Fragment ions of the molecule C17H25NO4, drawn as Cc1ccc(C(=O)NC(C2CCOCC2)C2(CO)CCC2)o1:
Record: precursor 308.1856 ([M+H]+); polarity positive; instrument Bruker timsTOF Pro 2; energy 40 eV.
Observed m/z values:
77.039 6
79.054 14
81.070 9
83.049 16
91.054 13
93.070 19
95.086 6
105.070 9
109.029 100
119.086 7
121.101 8
126.055 45
CCS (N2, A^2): 170.7
